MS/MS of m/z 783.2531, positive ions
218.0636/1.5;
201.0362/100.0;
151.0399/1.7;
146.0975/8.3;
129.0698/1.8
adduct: [2M+H]+
neutral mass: 391.1231
formula: C20H19F2NO5
fragments: 201.0362 C9H7F2O3+
smiles: COc1cc(C(=O)N2C(C(=O)O)CCC2c2ccccc2)ccc1OC(F)F
instrument: Bruker timsTOF Pro 2
collision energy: 60 eV
ccs: 260.1
